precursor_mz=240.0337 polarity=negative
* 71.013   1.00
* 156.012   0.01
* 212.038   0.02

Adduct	[M-H]-
Formula	C10H11NO4S
Fragments	71.013 C3H3O2-
Smiles	O=C(O)C1CCN1S(=O)(=O)c1ccccc1
Instrument	Orbitrap ID-X
Collision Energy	20% (normalized)
